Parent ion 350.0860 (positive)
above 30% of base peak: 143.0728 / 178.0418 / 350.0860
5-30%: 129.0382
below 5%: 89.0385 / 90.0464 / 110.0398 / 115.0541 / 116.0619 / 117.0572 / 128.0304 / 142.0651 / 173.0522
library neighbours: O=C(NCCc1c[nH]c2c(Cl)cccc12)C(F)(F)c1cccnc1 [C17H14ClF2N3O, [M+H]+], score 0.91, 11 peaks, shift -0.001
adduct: [M+H]+
candidate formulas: C16H14F2N3O2P (-1.3 ppm), C20H13ClFN3 (+1.5 ppm), C17H14ClF2N3O (-1.8 ppm), C12H20ClN5OS2 (-3.0 ppm), C12H17ClFN5O2S (+3.4 ppm); 48 CHNOPSFCl formulas within 5 ppm
formula: C17H14ClF2N3O
precursor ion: C17H15ClF2N3O+
fragments: 178.0418 C10H9ClN+; 143.0728 C10H9N+; 129.0382 C6H5F2N+
name: N-[2-(5-chloro-1H-indol-3-yl)ethyl]-2,2-difluoro-2-(pyridin-3-yl)acetamide
smiles: O=C(NCCc1c[nH]c2ccc(Cl)cc12)C(F)(F)c1cccnc1
instrument: Orbitrap ID-X, MSn scans merged into one pseudo-MS2
collision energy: stepped or merged NCE 15/20/30/40/60
